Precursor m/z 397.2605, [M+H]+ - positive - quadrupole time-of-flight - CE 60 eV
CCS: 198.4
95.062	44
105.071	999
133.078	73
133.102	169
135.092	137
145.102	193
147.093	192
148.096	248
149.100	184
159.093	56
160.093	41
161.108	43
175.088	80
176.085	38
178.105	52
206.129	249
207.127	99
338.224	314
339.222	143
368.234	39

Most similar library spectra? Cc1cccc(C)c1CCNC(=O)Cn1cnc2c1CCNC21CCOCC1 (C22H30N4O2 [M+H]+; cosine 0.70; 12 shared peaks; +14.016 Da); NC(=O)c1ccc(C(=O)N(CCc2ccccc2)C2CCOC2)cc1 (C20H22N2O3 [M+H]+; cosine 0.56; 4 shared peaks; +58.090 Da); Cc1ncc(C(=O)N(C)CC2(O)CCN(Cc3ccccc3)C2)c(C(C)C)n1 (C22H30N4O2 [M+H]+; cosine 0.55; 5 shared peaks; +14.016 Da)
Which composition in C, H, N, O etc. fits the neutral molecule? C23H32N4O2
Can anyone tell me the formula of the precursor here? C23H33N4O2+
Fragmentation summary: 339.222 C20H27N4O+, 338.224 C21H28N3O+, 206.129 C11H16N3O+, 147.093 C9H11N2+, 145.102 C11H13+, 135.092 C8H11N2+, 133.102 C10H13+, 105.071 C8H9+
Proposed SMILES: Cc1ccccc1CC(C)N(C)C(=O)Cn1cnc2c1CCNC21CCOCC1
